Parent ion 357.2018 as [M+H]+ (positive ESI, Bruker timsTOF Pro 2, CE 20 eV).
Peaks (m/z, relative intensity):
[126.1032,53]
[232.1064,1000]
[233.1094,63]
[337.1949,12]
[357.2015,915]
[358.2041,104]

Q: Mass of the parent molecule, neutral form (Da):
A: 356.1936
Q: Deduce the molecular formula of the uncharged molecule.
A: C16H23F3N6
Q: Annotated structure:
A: CC(C)Cn1ncnc1CN1CCCC(c2ncc(C(F)(F)F)[nH]2)C1
